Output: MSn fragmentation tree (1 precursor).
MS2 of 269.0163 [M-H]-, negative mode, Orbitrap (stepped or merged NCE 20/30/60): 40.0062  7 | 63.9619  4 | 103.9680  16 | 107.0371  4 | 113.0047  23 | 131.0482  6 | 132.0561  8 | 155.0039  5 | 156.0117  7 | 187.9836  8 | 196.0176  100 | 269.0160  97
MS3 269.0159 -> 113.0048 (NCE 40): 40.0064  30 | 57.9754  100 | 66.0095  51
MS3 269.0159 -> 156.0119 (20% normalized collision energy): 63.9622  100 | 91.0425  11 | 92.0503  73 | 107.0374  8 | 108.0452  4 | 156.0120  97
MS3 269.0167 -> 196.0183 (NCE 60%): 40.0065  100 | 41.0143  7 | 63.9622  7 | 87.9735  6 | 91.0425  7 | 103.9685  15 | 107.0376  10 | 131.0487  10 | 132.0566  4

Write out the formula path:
C9H9N4O2S2- -(C6H6NO2S)-> C3H3N3S-
C9H9N4O2S2- -(C3H3N3S)-> C6H6NO2S-
What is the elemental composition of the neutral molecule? C9H10N4O2S2
Assigned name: sulfamethizole
Structure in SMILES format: Cc1nnc(NS(=O)(=O)c2ccc(N)cc2)s1
